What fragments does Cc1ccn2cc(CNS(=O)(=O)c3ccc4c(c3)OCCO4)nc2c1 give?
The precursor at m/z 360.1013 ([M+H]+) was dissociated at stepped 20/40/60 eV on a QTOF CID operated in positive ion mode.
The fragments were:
mz  rel_int [%]  assignment
92.050  5
119.061  27  C7H7N2+
145.077  100  C9H9N2+
360.101  69  C17H18N3O4S+
CCS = 185.4
